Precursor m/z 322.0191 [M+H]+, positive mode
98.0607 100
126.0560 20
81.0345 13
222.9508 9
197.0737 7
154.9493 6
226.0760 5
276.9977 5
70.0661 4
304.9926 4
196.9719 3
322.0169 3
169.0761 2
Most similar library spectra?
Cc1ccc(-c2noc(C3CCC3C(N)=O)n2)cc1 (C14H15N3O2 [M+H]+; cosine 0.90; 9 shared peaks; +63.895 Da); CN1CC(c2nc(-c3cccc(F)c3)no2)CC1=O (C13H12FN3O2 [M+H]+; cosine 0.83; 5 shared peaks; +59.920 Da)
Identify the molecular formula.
C13H12BrN3O2
What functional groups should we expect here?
amide; benzene ring; aryl bromide
Identify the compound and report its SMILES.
NC(=O)C1CCC1c1nc(-c2ccc(Br)cc2)no1
Identity:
2-[3-(4-bromophenyl)-1,2,4-oxadiazol-5-yl]cyclobutane-1-carboxamide
Instrument:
Bruker timsTOF Pro 2
Which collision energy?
stepped 20/40/60 eV
Collision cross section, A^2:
164.4
